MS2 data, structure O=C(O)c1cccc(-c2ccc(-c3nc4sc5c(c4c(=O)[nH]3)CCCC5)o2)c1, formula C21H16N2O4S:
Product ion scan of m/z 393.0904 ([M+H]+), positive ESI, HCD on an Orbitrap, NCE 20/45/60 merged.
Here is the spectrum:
<mz_values>65.0382 121.0279 149.0228 159.0435 170.0267 180.0473 214.0495 393.0904</mz_values>
<intensity_values>10 22 74 21 11 20 11 100</intensity_values>
<label>"" "C7H5O2+" "" "" "" "" "" "C21H17N2O4S+"</label>
